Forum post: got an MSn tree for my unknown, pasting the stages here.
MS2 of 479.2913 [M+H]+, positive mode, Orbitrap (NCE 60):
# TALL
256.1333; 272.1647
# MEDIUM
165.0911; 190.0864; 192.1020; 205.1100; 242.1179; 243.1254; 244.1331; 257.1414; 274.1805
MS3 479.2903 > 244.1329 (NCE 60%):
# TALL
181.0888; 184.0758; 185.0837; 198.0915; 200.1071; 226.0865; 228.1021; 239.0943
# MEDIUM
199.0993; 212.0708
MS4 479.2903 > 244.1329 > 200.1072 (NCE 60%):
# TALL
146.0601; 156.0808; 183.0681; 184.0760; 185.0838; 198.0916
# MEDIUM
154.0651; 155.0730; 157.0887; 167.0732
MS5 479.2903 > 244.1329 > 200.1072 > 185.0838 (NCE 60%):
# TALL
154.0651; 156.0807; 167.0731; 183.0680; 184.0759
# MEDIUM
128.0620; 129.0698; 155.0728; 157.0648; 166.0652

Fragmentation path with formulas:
C29H39N2O4+ -(C14H21NO2)-> C15H18NO2+ -(C2H4O)-> C13H14NO+ -(CH3)-> C12H11NO+
FORMULA	C29H38N2O4
CLASS	Alkaloids and derivatives > Emetine alkaloids
SMILES	CCC1CN2CCc3cc(OC)c(OC)cc3C2CC1CC1=NCCc2cc(OC)c(OC)cc21
